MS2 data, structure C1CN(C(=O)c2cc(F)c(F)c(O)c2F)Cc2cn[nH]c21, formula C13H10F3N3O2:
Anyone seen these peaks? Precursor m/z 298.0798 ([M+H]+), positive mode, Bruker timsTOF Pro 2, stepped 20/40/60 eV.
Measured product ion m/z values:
80.0504:10 95.0612:10 107.0611:24 119.0111:29 147.0059:13 175.0011:89 298.0808:100
Ion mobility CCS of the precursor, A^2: 170.7
